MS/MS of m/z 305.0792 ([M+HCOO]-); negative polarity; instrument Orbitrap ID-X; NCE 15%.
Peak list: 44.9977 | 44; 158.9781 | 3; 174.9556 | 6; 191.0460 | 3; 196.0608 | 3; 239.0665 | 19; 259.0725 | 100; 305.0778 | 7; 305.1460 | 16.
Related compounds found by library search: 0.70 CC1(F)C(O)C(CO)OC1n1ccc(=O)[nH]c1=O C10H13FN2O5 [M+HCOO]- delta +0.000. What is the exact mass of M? 260.0808. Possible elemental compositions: C14H8N6 (-0.2 ppm), C10H13FN2O5 (+0.6 ppm), C7H18Cl2N4O2 (+1.2 ppm), C10H19ClF2OS (-1.2 ppm), C13H18ClFS (+3.2 ppm); 15 CHNOPSFCl formulas within 5 ppm. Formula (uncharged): C10H13FN2O5. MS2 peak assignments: 259.0725 C10H12FN2O5-; 239.0665 C10H11N2O5-; 196.0608 C9H10NO4-. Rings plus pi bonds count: 5.
